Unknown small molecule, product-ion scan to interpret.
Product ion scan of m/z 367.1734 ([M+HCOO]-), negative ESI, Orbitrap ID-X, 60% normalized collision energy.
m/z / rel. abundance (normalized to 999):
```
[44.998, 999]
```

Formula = C14H22N6O3
Groups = amide, urea, piperazine, morpholine
Smiles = O=C(CCn1cncn1)N1CCN(C(=O)N2CCOCC2)CC1
